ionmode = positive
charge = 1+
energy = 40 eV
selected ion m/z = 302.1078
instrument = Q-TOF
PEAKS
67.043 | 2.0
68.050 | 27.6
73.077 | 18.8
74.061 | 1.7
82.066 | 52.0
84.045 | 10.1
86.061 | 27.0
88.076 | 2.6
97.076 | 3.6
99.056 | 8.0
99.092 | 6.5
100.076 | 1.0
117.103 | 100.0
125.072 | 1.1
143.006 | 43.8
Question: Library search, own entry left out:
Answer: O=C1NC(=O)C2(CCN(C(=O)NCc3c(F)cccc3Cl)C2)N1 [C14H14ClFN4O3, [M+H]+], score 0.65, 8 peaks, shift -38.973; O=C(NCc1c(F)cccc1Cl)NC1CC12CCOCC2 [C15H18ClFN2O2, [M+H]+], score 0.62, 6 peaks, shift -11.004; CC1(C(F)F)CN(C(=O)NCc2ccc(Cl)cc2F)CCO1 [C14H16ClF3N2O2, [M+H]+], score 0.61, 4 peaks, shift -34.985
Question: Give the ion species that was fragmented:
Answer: [M+H]+
Question: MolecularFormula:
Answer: C13H17ClFN3O2
Question: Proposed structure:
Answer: CN(C(=O)NCc1c(F)cccc1Cl)C1CNCC1O
